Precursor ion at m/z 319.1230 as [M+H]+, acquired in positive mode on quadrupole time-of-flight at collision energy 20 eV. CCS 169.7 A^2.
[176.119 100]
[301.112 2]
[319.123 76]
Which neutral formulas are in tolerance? C15H24ClO3P (+1.8 ppm), C15H18N4O2S (+2.1 ppm), C14H20ClFN2O3 (+3.4 ppm), C19H20ClFO (-9.3 ppm); 59 CHNOPSFCl formulas within 10 ppm. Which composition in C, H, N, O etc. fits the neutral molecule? C15H18N4O2S. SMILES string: Cc1cnc(N2CCCC2c2nc(C(=O)O)c(C)s2)nc1C. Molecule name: 2-[1-(4,5-dimethylpyrimidin-2-yl)pyrrolidin-2-yl]-5-methyl-1,3-thiazole-4-carboxylic acid.
